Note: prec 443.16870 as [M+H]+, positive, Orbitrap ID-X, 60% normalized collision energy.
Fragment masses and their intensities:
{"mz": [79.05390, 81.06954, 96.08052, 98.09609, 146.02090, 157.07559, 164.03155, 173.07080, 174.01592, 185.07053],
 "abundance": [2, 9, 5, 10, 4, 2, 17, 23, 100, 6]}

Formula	C23H21F3N4O2
Smiles	O=C(c1ccc(C(F)(F)F)nc1)N1CCC(Cn2nc(-c3ccccc3)ccc2=O)CC1
